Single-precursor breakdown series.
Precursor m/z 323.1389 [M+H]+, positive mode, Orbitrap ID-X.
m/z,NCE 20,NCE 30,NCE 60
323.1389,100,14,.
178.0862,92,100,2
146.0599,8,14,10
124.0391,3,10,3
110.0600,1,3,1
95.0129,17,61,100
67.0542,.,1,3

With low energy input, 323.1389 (C19H19N2O3+) is the prominent product ion; with high energy input, 95.0129 (C5H3O2+) is.
- Candidate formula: C19H18N2O3
- Structure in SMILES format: O=C(c1ccoc1)N1CCC(Oc2cccc3cccnc23)CC1
